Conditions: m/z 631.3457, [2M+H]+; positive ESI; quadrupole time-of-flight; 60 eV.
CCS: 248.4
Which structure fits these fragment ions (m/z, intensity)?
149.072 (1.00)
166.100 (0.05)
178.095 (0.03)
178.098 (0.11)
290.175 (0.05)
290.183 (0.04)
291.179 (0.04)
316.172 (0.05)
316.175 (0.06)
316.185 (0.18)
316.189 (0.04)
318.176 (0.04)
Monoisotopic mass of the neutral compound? 315.1695. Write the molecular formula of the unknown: C16H21N5O2. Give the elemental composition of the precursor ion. C32H43N10O4+. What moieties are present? amide; pyridine; pyrazole. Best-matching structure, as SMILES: CN(C)c1ccncc1C(=O)NCC1CCOC1c1cn[nH]c1.
